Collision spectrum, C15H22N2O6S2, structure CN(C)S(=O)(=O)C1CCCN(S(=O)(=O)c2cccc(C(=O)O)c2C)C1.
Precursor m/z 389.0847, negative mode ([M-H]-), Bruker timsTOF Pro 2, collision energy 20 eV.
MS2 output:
108.012 20 = C2H6NO2S-; 162.060 75 = C6H12NO2S-; 238.091 150 = C12H16NO2S-; 255.048 999 = C7H15N2O4S2-; 302.053 215 = C12H16NO4S2-; 345.094 132 = C14H21N2O4S2-; 389.085 781 = C15H21N2O6S2-
Collision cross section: 179.5
